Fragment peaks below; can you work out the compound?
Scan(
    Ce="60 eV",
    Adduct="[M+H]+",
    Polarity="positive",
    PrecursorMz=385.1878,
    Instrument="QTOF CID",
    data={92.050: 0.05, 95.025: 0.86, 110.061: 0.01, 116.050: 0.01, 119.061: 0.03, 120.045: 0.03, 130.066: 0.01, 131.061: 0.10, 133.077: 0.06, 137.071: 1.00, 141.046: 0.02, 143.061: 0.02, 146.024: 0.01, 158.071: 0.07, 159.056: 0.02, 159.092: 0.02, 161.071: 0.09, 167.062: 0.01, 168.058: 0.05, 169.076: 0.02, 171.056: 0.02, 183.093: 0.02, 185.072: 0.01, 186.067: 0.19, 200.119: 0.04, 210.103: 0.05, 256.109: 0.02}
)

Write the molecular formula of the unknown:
C20H24N4O4
Suggested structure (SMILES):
CC(C)n1ccc(C(=O)Nc2cccc(C(=O)N3CCCCC3C(=O)O)c2)n1
Name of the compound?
1-{3-[1-(propan-2-yl)-1H-pyrazole-3-amido]benzoyl}piperidine-2-carboxylic acid
